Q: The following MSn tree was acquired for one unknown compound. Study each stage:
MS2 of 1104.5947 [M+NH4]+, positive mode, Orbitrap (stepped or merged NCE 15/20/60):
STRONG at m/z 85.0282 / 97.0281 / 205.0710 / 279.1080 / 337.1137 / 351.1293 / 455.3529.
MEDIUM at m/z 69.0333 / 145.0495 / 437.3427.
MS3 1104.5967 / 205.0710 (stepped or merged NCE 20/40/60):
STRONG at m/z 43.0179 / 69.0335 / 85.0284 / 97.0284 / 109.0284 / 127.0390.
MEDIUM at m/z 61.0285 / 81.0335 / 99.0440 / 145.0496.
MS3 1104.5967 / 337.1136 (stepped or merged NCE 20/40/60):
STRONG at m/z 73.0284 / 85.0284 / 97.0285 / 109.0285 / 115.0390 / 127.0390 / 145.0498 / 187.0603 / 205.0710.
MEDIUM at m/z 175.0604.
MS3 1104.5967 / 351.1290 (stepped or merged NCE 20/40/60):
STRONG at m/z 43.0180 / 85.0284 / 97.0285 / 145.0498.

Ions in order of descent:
C54H90NO22+, minus C46H77NO16 gives C8H13O6+
C54H90NO22+, minus C41H69NO12 gives C13H21O10+
C54H90NO22+, minus C40H67NO12 gives C14H23O10+
Formula	C54H86O22
Class	Terpene glycosides
Smiles	CC(=O)OC1C(O)COC(OC2C(C)OC(OC3C(OC4C(OC5CCC6(C)C(CCC7(C)C6CC=C6C8CC(C)(C)CCC8(C(=O)O)CCC67C)C5(C)CO)OC(CO)C(O)C4O)OCC(O)C3O)C(O)C2O)C1O
